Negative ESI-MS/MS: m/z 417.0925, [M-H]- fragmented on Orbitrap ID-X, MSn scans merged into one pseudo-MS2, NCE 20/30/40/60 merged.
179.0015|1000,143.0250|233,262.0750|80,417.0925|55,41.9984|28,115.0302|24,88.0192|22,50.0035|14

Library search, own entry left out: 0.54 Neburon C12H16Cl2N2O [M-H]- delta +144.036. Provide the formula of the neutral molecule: C20H17ClF2N4O2. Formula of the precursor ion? C20H16ClF2N4O2-. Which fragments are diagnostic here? 41.9984 = cyanate. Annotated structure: O=C(Nc1ccc(F)cc1F)N1CCC(n2cnc3cc(Cl)ccc3c2=O)CC1. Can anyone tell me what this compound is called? 4-(7-CHLORO-4-OXO-3,4-DIHYDROQUINAZOLIN-3-YL)-N-(2,4-DIFLUOROPHENYL)PIPERIDINE-1-CARBOXAMIDE.
